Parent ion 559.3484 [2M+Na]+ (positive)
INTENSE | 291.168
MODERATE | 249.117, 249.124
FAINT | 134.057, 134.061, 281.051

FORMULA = C14H24N2O3
GROUPS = ester; urea; piperidine; pyrrolidine
SMILES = CC(C)OC(=O)C1CCN(C(=O)N2CCCC2)CC1
NAME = propan-2-yl 1-(pyrrolidine-1-carbonyl)piperidine-4-carboxylate
INSTRUMENT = Bruker timsTOF Pro 2
COLLISION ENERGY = 60 eV
CCS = 232.4
